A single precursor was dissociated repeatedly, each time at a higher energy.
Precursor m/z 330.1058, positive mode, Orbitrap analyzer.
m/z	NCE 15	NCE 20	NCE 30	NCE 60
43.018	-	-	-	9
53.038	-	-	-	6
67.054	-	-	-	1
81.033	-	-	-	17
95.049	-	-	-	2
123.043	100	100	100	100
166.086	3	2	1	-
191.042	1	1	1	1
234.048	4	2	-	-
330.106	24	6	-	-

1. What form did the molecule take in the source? [M+H]+
2. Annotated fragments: 123.043 C7H7O2+, 81.033 C5H5O+
3. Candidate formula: C14H14F3N3O3
4. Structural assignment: Cc1cc(C(=O)NCCn2nc(C(F)(F)F)ccc2=O)c(C)o1
